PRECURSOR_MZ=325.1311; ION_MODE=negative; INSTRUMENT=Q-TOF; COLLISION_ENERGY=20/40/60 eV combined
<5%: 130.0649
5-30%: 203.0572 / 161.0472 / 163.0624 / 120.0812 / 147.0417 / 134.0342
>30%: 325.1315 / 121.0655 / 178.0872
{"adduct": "[M-H]-", "formula": "C17H18N4O3", "smiles": "Cc1cccc(C)c1OCC(=O)NCc1nc(-c2ccco2)n[nH]1"}
